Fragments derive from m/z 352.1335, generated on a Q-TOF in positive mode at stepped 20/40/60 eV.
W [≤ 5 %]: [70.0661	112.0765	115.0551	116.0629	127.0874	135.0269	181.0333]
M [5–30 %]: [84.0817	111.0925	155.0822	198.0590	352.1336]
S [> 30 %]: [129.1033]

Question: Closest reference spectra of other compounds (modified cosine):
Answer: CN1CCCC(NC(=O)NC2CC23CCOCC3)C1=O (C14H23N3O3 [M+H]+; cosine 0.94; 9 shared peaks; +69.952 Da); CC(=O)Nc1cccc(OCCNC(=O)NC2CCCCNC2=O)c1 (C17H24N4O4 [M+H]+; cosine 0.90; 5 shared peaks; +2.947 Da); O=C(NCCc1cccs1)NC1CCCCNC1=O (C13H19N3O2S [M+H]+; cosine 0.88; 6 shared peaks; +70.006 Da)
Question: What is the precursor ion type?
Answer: [M+H]+
Question: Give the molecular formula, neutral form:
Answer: C16H21N3O4S
Question: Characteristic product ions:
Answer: 84.0817 = tetrahydropyridinium (piperidine type)
Question: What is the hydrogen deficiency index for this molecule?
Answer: 8
Question: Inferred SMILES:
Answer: CN1CCCC(NC(=O)NCC2CS(=O)(=O)c3ccccc32)C1=O
